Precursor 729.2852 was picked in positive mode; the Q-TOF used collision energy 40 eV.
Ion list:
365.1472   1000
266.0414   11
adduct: [2M+H]+
formula: C19H19F3N2O2
precursor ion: C38H39F6N4O4+
groups: amide; benzene ring; pyridine; trifluoromethyl
name: 1-(4-{[5-(trifluoromethyl)pyridin-2-yl]oxy}benzoyl)azepane
smiles: O=C(c1ccc(Oc2ccc(C(F)(F)F)cn2)cc1)N1CCCCCC1
